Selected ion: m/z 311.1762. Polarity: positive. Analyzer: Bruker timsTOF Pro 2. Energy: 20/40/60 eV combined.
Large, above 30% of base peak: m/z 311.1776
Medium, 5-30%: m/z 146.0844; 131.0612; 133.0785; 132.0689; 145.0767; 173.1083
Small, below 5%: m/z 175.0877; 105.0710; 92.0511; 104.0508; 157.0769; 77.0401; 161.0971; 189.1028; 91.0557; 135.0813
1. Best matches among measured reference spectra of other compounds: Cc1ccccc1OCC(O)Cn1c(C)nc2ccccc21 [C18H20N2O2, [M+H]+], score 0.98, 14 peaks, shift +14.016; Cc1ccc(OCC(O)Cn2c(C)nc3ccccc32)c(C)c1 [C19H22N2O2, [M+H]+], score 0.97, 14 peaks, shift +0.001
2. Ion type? [M+H]+
3. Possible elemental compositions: C19H22N2O2 (+2.6 ppm), C9H20F2N8O2 (+3.9 ppm), C15H28ClFO3 (-7.0 ppm); 25 CHNOPSFCl formulas within 10 ppm
4. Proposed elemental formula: C19H22N2O2
5. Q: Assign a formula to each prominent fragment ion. 175.0877 C10H11N2O+, 173.1083 C11H13N2+, 146.0844 C9H10N2+, 145.0767 C9H9N2+, 133.0785 C8H9N2+, 132.0689 C8H8N2+, 131.0612 C8H7N2+, 105.0710 C8H9+
6. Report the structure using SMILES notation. Cc1ccc(OCC(O)Cn2c(C)nc3ccccc32)cc1C
